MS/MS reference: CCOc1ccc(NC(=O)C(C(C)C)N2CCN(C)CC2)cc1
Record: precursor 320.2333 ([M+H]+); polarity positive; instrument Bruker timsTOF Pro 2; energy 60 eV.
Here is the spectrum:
mz,intensity,formula
155.155,431,C9H19N2+
112.112,999,C7H14N+
112.099,186,C6H12N2+
111.092,68,C6H11N2+
108.045,245,C6H6NO+
98.097,200,C6H12N+
98.084,503,C5H10N2+
97.076,180,C5H9N2+
84.081,62,C5H10N+
83.061,67,C4H7N2+
82.065,101,C5H8N+
81.033,39,C5H5O+
70.066,266,C4H8N+
